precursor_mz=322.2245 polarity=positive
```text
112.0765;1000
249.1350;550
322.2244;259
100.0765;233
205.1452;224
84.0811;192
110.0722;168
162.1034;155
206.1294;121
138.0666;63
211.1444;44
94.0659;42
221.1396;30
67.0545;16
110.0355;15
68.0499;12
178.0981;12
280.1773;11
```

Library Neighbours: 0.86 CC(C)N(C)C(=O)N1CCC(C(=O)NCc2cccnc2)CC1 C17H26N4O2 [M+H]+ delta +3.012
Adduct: [M+H]+
Formula: C16H27N5O2
Groups: amide, urea, piperidine, pyrazole
Smiles: O=C(N1CCC(C(=O)Nc2cnn(CC)c2)CC1)N(C)C(C)C
Instrument: Bruker timsTOF Pro 2
Collision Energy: stepped 20/40/60 eV
Ccs: 181.9
